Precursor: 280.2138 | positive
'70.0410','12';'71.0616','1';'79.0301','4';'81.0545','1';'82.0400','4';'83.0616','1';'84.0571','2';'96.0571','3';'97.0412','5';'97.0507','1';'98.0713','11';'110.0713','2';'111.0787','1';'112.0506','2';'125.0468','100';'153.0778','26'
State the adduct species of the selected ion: [M+H]+
Monoisotopic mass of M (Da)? 279.2059
Which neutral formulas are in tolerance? C14H25N5O (+2.2 ppm), C12H30N3O2P (-3.7 ppm), C13H30ClN3O (-4.4 ppm), C13H29NO5 (+7.0 ppm); 6 CHNOPSFCl formulas within 10 ppm
What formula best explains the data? C14H25N5O
MS2 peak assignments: 153.0778 C6H9N4O+, 125.0468 C4H5N4O+, 98.0713 C4H8N3+, 97.0412 C4H5N2O+, 96.0571 C4H6N3+, 82.0400 C3H4N3+, 79.0301 C4H3N2+, 70.0410 C2H4N3+
Neutral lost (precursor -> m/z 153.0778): C8H17N
Structure, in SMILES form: CCn1nncc1CNC(=O)NC1CC1CC(C)(C)C
MS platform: Bruker timsTOF Pro 2
Which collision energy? 60 eV
Collision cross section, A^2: 177.4
